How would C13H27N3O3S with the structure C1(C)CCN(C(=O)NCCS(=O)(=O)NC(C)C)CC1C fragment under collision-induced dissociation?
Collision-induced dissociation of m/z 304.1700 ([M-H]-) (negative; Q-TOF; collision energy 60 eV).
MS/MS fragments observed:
> 30 % | 105.9973 [C2H4NO2S-] 121.0200 [C3H7NO2S-] 93.9971 [CH4NO2S-]
5–30 % | 63.9633 [O2S-] 64.9714 [HO2S-] 136.0437 [C4H10NO2S-] 78.9738 [HNO2S-] 103.0096 [C3H5NOS-] 78.9863 [CH3O2S-] 120.0118 [C3H6NO2S-]
CCS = 173.7
